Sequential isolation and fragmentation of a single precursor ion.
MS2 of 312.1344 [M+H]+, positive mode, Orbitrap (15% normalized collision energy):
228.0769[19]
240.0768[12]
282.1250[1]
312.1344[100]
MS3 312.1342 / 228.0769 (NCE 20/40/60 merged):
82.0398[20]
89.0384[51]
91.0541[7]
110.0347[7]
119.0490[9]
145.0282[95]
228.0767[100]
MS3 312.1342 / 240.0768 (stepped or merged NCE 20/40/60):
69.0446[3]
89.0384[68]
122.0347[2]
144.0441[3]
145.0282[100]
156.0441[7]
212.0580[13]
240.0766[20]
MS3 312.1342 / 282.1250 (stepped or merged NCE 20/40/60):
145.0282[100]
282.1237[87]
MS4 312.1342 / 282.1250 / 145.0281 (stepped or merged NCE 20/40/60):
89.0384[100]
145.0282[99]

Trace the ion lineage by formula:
C17H18N3O3+, minus C5H8O gives C12H10N3O2+
C17H18N3O3+, minus C4H8O gives C13H10N3O2+
C17H18N3O3+, minus CH2O gives C16H16N3O2+, minus C7H11N3 gives C9H5O2+
{"formula": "C17H17N3O3", "smiles": "O=C(Nc1cnn(C2CCOCC2)c1)c1cc2ccccc2o1"}
